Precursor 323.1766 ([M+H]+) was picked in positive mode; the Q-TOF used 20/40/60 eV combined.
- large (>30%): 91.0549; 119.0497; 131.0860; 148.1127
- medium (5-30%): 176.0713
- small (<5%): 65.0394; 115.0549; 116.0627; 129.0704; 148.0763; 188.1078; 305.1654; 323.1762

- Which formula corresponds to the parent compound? C20H22N2O2
- Structure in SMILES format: Cc1ccccc1C(=O)NCC(=O)N1CC(Cc2ccccc2)C1
